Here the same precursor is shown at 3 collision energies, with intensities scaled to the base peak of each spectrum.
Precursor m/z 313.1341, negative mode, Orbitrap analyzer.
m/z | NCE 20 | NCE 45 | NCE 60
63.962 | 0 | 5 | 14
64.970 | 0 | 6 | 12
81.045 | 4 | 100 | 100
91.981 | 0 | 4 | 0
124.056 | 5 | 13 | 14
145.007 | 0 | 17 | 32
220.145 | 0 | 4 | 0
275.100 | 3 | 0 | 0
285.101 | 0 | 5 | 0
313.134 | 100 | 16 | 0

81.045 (C4H5N2-) becomes the base peak at high energy, while 313.134 (C13H21N4O3S-) holds that role at low energy.
adduct	[M-H]-
formula	C13H22N4O3S
smiles	Cn1cc(S(=O)(=O)NCC2(N3CCOCC3)CCC2)cn1
